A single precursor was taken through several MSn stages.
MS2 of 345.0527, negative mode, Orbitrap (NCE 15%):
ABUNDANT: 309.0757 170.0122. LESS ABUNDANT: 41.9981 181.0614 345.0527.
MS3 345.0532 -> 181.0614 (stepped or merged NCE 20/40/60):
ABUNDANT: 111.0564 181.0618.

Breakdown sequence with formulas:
C13H15Cl2N4O3- -(C5H6Cl2N2)-> C8H9N2O3-
{"adduct": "[M+Cl]-", "formula": "C13H15ClN4O3", "smiles": "CC(C)N1C(=O)CC(NC(=O)Nc2cncc(Cl)c2)C1=O"}
